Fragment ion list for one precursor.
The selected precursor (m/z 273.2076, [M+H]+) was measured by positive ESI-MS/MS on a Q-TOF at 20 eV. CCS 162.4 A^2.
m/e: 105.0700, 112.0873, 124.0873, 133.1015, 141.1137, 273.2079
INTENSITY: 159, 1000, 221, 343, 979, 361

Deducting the [M+H]+ adduct from the precursor gives 273.2076 - 1.0073 = 272.2003 Da.
Within 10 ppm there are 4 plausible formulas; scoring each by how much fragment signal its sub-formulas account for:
C16H24N4 +0.8 ppm, 100%
C13H25FN4O -3.4 ppm, 81%
C15H28O4 +5.7 ppm, 0%
C15H29ClN2 -5.9 ppm, 0%
Taking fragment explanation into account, C16H24N4 ranks highest (+0.8 ppm; RDBE 7).
Reading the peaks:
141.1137 C6H13N4+, loss of C10H12
133.1015 C10H13+, loss of C6H12N4
124.0873 C6H10N3+, loss of C10H15N
112.0873 C5H10N3+, loss of C11H15N
105.0700 C8H9+, loss of C8H16N4
We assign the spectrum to [(5-ethyl-4-methyl-4H-1,2,4-triazol-3-yl)methyl][1-(4-methylphenyl)propyl]amine, formula C16H24N4, SMILES CCc1nnc(CNC(CC)c2ccc(C)cc2)n1C.
